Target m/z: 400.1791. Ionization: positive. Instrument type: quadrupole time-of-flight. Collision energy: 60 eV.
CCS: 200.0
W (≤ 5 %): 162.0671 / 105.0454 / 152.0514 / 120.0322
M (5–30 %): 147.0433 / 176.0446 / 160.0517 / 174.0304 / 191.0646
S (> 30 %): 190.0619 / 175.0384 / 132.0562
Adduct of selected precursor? [M+H]+. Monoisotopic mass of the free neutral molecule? 399.1707. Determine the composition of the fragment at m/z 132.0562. C7H6N3+. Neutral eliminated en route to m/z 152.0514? C12H16N4O2. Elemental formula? C20H22FN5O3. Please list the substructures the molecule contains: amide, methoxy, aniline nitrogen, benzene ring, pyridine, piperazine, pyrazole. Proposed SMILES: N1(C(=O)c2cnc3c(cnn3C)c2OC)CCN(c2ccc(F)c(OC)c2)CC1.
